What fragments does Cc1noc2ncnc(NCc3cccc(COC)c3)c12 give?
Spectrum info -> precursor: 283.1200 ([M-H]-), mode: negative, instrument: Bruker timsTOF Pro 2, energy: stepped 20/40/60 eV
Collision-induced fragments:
mz_array: [147.0320, 148.0388, 161.0475, 237.0796, 242.0939, 252.1022, 256.1093, 283.1197]
intensity_array: [8, 86, 5, 3, 3, 4, 30, 100]
